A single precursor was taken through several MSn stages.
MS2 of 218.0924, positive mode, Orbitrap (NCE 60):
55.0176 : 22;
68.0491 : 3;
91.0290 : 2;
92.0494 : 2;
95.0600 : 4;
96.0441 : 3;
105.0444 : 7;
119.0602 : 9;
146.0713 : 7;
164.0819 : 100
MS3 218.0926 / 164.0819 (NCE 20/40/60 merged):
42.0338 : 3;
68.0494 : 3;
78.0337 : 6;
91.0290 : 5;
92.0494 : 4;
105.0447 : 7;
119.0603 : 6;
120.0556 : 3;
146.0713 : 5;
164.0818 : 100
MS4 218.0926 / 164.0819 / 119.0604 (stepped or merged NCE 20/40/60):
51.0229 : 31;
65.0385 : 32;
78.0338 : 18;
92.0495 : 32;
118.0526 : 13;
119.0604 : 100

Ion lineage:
C11H12N3O2+, minus C3H2O gives C8H10N3O+, minus CH3NO gives C7H7N2+
Ion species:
[M+H-H2O]+
Formula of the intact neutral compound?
C11H13N3O3
Identify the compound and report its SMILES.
Cc1cc(=O)n(CCC(=O)O)c2nn(C)cc12
